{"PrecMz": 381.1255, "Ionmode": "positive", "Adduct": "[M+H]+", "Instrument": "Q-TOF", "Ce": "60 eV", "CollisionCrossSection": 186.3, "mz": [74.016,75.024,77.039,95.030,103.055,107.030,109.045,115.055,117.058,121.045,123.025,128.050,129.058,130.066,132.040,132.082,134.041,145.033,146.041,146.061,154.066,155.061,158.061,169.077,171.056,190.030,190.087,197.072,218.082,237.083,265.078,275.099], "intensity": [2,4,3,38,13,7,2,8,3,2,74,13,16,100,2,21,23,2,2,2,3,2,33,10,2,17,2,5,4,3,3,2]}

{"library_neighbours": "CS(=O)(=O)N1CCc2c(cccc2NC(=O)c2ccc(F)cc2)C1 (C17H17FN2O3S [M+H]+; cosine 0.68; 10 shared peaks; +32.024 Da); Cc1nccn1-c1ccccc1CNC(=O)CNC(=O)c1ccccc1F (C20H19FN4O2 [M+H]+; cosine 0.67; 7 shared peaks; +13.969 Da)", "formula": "C21H17FN2O4", "smiles": "COC(=O)C1CCN(C(=O)c2cc(-c3ccc(F)cc3)on2)c2ccccc21"}
